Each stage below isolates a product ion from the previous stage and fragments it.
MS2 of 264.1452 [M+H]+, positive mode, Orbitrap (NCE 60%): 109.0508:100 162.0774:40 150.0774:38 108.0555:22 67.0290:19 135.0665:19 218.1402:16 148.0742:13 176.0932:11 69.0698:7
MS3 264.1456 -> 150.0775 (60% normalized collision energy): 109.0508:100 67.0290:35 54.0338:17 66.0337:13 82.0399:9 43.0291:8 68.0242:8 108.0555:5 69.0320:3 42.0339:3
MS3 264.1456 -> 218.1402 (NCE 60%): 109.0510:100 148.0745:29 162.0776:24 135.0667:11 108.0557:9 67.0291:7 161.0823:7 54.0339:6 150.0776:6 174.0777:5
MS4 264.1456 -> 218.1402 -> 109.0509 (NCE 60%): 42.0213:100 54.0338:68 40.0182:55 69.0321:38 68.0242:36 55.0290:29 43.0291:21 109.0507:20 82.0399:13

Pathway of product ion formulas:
C12H18N5O2+ -(C6H10O2)-> C6H8N5+
C12H18N5O2+ -(CH2O2)-> C11H16N5+
Molecular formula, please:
C12H17N5O2
Suggested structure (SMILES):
CCCCC(Nc1cc(C)nc2ncnn12)C(=O)O
